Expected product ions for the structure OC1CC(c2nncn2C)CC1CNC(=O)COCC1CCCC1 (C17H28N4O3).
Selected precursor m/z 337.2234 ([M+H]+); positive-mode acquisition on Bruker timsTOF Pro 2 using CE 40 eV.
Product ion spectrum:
+++ >30%: m/z 162.103 [C9H12N3+],179.130 [C9H15N4+]
++ 5-30%: m/z 189.114 [C10H13N4+],191.130 [C10H15N4+],237.135 [C11H17N4O2+]
+ <5%: m/z 83.086 [C6H11+],84.056 [C3H6N3+],108.081 [C7H10N+],147.079,148.087 [C8H10N3+],149.095,150.103 [C8H12N3+],197.140 [C9H17N4O+],219.125 [C11H15N4O+],255.145 [C11H19N4O3+],319.213 [C17H27N4O2+]
Collision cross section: 190.0
